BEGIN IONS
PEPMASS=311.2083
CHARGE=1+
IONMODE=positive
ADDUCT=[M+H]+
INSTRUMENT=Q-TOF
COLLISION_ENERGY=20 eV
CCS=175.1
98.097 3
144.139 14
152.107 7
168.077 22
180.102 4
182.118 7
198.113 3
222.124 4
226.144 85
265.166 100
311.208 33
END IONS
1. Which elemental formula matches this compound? C15H26N4O3
2. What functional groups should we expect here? amide; aniline nitrogen; piperidine
3. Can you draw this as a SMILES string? c1(CCC(=O)N2CCCCC2COCC)nc(N(C)C)no1
